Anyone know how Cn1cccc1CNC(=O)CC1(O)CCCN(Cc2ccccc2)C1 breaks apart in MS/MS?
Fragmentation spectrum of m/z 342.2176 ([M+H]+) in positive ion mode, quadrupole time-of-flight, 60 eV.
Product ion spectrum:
m/e	Height
77.0389	2
91.0541	9
93.0573	8
94.0652	100
